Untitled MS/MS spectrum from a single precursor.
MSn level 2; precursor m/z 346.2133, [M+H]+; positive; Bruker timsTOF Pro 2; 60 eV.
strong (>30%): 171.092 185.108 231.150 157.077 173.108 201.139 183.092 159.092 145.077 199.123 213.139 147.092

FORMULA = C19H27N3O3
SMILES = O=C(OC1CCC1)N1CCC(c2nccc(C3CCOCC3)n2)CC1
